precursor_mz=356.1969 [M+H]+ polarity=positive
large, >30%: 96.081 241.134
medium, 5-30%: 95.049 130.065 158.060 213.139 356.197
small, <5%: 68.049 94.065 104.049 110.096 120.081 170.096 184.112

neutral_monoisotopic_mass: 355.1896
State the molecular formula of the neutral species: C20H25N3O3
Exercise: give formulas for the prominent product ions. 241.134 C15H17N2O+; 213.139 C14H17N2+; 158.060 C10H8NO+; 130.065 C9H8N+; 96.081 C6H10N+
Notes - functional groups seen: amide; tertiary amine; benzene ring; piperidine; morpholine
Which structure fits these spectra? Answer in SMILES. O=C(C1CCCCN1Cc1cc(-c2ccccc2)no1)N1CCOCC1
Instrument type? Orbitrap ID-X, MSn scans merged into one pseudo-MS2
CE: merged NCE 20/30/40/60
